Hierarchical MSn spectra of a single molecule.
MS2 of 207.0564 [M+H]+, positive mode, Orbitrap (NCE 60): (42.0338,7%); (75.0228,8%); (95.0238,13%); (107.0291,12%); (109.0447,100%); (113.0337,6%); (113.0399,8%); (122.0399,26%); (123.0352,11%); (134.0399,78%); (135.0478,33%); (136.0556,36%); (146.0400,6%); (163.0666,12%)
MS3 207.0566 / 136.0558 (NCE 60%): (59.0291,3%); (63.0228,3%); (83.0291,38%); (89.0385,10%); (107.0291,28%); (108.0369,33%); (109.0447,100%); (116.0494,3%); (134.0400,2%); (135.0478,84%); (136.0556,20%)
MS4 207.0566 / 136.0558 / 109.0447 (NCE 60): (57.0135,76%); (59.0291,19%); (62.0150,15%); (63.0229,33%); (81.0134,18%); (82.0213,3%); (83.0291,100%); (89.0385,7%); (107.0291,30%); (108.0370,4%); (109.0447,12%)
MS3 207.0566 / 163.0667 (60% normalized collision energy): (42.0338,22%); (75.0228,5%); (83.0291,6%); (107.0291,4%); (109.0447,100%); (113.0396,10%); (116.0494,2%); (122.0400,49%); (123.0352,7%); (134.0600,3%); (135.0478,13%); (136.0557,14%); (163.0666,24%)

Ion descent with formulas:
C10H8FN2O2+, minus CO2 gives C9H8FN2+
1. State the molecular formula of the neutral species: C10H7FN2O2
2. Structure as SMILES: O=C(O)c1cncn1-c1ccc(F)cc1
